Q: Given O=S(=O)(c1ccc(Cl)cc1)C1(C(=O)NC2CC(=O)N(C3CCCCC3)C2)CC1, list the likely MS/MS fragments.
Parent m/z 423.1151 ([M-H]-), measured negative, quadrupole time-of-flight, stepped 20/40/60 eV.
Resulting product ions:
111.0011=1.00 174.9628=0.89 214.9948=0.58 291.1259=0.26 355.0251=0.08
